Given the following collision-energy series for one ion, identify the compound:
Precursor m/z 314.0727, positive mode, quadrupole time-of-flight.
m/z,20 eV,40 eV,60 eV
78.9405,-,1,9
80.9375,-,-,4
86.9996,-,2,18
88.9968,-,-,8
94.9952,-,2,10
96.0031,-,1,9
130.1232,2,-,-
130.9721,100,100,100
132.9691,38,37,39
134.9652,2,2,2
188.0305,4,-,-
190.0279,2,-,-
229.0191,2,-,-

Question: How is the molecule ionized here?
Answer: [M+H]+
Question: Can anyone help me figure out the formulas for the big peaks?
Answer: 130.9721 C5H4ClS+, 94.9952 C5H3S+
Question: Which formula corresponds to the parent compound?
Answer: C13H16ClN3O2S
Question: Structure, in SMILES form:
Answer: Cc1cc(NC(=O)C(C)N(C)Cc2ccc(Cl)s2)on1
Question: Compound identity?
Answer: 2-{[(5-chlorothiophen-2-yl)methyl](methyl)amino}-N-(3-methyl-1,2-oxazol-5-yl)propanamide
